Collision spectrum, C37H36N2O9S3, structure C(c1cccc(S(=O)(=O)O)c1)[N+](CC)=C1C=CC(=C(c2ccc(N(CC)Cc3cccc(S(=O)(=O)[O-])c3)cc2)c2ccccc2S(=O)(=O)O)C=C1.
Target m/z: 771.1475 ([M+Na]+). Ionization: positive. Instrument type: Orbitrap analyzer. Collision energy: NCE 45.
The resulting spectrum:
# abundant, above 30% of base peak
192.993
# less abundant, 5-30%
136.076; 208.113; 288.069; 327.188
